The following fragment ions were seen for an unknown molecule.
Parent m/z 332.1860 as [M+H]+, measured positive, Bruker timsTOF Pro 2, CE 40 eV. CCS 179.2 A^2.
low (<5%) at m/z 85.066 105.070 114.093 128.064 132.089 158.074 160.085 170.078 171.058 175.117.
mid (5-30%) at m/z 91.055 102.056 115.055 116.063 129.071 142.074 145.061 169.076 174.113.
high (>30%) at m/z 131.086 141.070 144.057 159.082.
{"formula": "C19H25NO4", "rdbe": "8", "smiles": "Cc1ccccc1C1CC1C(=O)N(CCC(=O)O)C1CCOCC1", "name": "3-{1-[2-(2-methylphenyl)cyclopropyl]-N-(oxan-4-yl)formamido}propanoic acid"}
